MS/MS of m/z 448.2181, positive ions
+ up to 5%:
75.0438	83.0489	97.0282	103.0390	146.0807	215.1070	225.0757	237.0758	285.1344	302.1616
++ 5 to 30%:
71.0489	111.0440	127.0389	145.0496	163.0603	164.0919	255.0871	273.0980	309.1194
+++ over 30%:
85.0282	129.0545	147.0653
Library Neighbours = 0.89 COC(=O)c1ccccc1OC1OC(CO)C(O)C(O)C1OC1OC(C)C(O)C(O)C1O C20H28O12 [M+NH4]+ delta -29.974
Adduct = [M+NH4]+
Candidate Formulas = C22H24F6N2 (-0.2 ppm), C20H30O10 (+0.9 ppm), C14H23FN10O5 (+1.4 ppm), C14H26N10O4S (-3.8 ppm), C21H29ClF6 (-4.5 ppm); 80 CHNOPSFCl formulas within 5 ppm
Formula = C20H30O10
Precursor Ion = C20H34NO10+
Fragments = 147.0653 C6H11O4+; 145.0496 C6H9O4+; 129.0545 C6H9O3+; 85.0282 C4H5O2+; 71.0489 C4H7O+
Class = Organooxygen compounds / Carbohydrates and carbohydrate conjugates
Np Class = Shikimates and Phenylpropanoids / Phenylethanoids (C6-C2)
Name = 2-Phenylethyl D-rutinoside
Smiles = CC1OC(OCC2OC(OCCc3ccccc3)C(O)C(O)C2O)C(O)C(O)C1O
Reported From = Atractylodes lancea, Atractylodes japonica
Instrument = Orbitrap ID-X
Collision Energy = NCE 20
